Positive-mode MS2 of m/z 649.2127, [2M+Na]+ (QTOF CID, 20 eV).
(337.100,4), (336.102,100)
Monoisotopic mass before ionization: 313.1126
Formula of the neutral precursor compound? C15H17F2NO4
